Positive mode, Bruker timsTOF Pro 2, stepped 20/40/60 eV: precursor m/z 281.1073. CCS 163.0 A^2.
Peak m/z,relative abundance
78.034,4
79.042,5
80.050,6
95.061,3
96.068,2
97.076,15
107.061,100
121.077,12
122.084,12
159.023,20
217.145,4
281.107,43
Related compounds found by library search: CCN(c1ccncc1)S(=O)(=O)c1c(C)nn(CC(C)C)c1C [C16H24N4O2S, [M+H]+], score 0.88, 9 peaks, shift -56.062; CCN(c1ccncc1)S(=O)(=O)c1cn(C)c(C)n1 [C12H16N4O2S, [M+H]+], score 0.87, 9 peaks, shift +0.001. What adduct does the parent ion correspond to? [M+H]+. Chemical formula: C12H16N4O2S. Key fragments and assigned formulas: 159.023 C5H7N2O2S+; 107.061 C6H7N2+; 97.076 C5H9N2+. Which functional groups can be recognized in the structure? sulfonamide; pyridine; imidazole. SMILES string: CCN(c1cccnc1)S(=O)(=O)c1cn(C)c(C)n1. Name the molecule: N-ethyl-1,2-dimethyl-N-(pyridin-3-yl)-1H-imidazole-4-sulfonamide.
